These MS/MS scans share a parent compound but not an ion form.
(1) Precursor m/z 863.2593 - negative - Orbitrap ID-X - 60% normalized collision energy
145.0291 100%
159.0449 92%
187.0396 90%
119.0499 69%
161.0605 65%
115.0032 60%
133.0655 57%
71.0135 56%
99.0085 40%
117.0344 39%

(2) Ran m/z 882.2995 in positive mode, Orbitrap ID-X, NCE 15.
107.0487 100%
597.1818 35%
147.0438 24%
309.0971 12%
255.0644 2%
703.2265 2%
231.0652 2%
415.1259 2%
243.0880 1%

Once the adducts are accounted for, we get 864.2666 from 863.2593 as [M-H]-, 864.2657 from 882.2995 as [M+NH4]+.
1. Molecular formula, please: C40H48O21
2. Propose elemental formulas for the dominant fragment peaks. from the [M-H]- precursor, 187.0396 C11H7O3-, 161.0605 C10H9O2-, 159.0449 C10H7O2-, 145.0291 C9H5O2-, 119.0499 C8H7O-
3. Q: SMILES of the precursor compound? CC(C)CC1(C(=O)OCc2ccc(OC3OC(CO)C(O)C(O)C3O)cc2)CC(=O)OC(C(=O)O)CC(=O)OCC2OC(O1)C(OC(=O)C=Cc1ccc(O)cc1)C(O)C2O
